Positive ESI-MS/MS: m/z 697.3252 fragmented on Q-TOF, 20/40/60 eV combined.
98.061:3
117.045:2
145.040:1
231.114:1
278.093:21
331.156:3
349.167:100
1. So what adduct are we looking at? [2M+H]+
2. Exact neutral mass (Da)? 348.1586
3. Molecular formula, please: C20H20N4O2
4. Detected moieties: amide; nitrile; benzene ring; pyridine; pyrrolidine
5. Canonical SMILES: Cc1nc(C(=O)Nc2cccc(C(=O)N3CCCC3)c2C)ccc1C#N
